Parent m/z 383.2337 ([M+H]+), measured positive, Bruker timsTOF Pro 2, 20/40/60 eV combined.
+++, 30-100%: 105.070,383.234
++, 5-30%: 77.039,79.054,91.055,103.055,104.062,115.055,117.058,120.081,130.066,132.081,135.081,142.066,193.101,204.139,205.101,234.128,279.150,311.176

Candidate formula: C23H30N2O3
SMILES: c1ccc(CNC(=O)CN2CC(c3ccccc3)OCC2(C)C)cc1COC
